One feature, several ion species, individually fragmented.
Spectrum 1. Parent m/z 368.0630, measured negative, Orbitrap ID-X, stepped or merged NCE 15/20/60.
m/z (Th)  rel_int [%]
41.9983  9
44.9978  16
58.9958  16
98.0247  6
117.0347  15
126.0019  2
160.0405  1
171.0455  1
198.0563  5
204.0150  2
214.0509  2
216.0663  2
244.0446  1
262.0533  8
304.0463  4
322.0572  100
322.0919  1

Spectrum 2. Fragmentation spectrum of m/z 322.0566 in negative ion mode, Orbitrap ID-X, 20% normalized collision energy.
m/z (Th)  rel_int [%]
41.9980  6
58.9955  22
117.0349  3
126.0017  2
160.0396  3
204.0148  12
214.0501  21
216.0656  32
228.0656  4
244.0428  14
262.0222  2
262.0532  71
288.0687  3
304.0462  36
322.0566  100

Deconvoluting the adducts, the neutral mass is 323.0648 from 368.0630 as [M+HCOO]-, 323.0639 from 322.0566 as [M-H]-.
Formula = C15H17NO3S2
Fragments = from the [M-H]- precursor, 304.0462 C15H14NO2S2-; 262.0532 C13H12NO3S-; 216.0656 C12H10NO3-; 214.0501 C12H8NO3-; 58.9955 C2H3S-
Smiles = O=C(NCC1(O)CSCCSC1)c1cc2ccccc2o1
Name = N-[(6-Hydroxy-1,4-dithiepan-6-yl)methyl]-1-benzofuran-2-carboxamide
